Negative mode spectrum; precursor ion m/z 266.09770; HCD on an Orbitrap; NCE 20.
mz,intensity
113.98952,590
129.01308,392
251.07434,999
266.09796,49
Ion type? [M-H]-. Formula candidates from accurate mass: C20H13N (+0.7 ppm), C12H14F5N (+1.3 ppm), C12H17N3O2S (+3.1 ppm), C11H22ClNO2S (-3.7 ppm); 12 CHNOPSFCl formulas within 5 ppm. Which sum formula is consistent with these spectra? C12H17N3O2S. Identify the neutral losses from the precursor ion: CH3 (a methyl radical) to 251.07434. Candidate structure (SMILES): COc1cnc(NC(=O)NCC2CC=CCC2)s1.
